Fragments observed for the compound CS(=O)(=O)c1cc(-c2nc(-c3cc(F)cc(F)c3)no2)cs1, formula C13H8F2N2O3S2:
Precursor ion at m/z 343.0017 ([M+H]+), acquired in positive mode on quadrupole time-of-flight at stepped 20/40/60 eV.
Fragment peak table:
strong (>30%): 188.9678
medium (5-30%): 81.9874 [C4H2S+] 109.9822 190.9629 343.0024 [C13H9F2N2O3S2+]
weak (<5%): 68.9797
Collision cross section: 177.8
